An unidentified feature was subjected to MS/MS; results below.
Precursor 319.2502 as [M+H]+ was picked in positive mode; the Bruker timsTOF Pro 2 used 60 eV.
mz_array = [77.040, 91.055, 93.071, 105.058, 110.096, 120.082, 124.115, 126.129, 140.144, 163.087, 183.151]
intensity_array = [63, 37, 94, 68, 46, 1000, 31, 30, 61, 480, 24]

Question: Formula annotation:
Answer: C18H30N4O
Question: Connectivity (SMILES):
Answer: Cc1cc(C)c(CNC(=O)NCC2N(C)CCCC2(C)C)cn1
Question: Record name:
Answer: 1-[(4,6-dimethylpyridin-3-yl)methyl]-3-[(1,3,3-trimethylpiperidin-2-yl)methyl]urea
